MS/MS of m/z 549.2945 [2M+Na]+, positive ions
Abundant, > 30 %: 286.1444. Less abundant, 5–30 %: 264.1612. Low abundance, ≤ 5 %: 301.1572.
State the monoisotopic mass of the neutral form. 263.1521. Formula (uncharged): C15H21NO3. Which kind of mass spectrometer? Bruker timsTOF Pro 2. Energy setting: 20/40/60 eV combined. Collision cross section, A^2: 231.6.
